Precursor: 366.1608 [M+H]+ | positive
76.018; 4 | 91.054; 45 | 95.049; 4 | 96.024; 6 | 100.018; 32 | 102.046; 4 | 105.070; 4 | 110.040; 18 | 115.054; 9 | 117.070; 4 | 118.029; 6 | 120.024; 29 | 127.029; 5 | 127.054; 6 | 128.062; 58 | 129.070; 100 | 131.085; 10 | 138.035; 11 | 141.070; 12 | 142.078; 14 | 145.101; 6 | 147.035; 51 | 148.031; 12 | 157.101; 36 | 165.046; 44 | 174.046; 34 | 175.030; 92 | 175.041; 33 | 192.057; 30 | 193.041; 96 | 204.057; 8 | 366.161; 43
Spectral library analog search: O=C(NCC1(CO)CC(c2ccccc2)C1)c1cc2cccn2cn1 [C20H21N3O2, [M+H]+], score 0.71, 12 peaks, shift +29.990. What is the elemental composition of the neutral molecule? C21H20FN3O2. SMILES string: O=C(NCC1(c2ccccc2)CCOCC1)c1cc(F)cc2nccnc12. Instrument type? Orbitrap ID-X, MSn scans merged into one pseudo-MS2. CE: merged NCE 20/30/40/60.
